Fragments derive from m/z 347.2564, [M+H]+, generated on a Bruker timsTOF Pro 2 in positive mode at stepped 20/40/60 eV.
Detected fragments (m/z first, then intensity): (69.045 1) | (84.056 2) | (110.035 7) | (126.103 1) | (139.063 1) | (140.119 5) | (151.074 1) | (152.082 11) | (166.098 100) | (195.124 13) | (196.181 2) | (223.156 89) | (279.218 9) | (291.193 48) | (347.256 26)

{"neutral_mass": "346.2481", "precursor_ion": "C18H31N6O+", "fragments": "291.193 C14H23N6O+, 223.156 C11H19N4O+, 166.098 C8H12N3O+", "formula": "C18H30N6O", "rdbe": "7", "smiles": "CC(C)(C)c1cc(NC(=O)NCCCn2ccnc2)n(C(C)(C)C)n1"}
